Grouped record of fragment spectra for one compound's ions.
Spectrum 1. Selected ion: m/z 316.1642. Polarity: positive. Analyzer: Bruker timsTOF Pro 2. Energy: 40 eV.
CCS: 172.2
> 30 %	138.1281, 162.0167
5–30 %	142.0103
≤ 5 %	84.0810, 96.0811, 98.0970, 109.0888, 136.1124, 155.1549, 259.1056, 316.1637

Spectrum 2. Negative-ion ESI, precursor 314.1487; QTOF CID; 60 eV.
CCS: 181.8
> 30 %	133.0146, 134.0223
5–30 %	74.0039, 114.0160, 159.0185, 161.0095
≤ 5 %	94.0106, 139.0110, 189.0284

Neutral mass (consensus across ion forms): 315.1569 from 316.1642 as [M+H]+; 315.1560 from 314.1487 as [M-H]-
Question: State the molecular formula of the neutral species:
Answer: C15H20F3N3O
Question: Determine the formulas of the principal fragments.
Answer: from the [M-H]- precursor, 161.0095 C6H2F3NO-, 134.0223 C5H3F3N-, 133.0146 C5H2F3N-, 114.0160 C5H2F2N-, 74.0039 C5N-
Question: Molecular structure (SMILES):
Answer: O=C(NCC1CCN(C2CC2)CC1)c1c[nH]c(C(F)(F)F)c1
